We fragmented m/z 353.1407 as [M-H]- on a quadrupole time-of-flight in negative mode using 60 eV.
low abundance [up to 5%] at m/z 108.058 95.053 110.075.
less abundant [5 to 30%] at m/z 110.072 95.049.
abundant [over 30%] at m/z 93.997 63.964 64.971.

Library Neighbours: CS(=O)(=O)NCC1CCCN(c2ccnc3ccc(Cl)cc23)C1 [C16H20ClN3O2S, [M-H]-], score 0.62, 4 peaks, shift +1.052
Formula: C14H22N6O3S
Smiles: Cc1cc(N2CCCC(NS(=O)(=O)N(C)CCC#N)C2=O)n(C)n1
